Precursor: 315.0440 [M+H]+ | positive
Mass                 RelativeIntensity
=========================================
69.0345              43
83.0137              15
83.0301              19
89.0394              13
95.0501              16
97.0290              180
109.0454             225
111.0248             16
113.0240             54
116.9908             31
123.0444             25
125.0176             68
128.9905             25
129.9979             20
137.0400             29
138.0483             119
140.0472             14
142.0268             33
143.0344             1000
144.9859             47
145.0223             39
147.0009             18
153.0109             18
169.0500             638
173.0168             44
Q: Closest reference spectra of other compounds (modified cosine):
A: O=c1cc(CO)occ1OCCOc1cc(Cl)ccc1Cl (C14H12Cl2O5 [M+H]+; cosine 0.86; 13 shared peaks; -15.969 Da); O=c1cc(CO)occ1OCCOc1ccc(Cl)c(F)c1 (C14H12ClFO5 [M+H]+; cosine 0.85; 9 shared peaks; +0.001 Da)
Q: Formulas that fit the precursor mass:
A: C14H12ClFO5 (+3.2 ppm), C14H15ClO4S (-3.9 ppm), C12H14N2O4S2 (-8.8 ppm); 85 CHNOPSFCl formulas within 10 ppm
Q: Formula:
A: C14H12ClFO5
Q: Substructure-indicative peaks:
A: 109.0454 = fluorobenzyl
Q: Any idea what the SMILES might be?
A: O=c1cc(CO)occ1OCCOc1ccc(F)cc1Cl
Q: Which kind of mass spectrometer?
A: Bruker timsTOF Pro 2
Q: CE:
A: 40 eV
Q: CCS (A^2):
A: 166.9
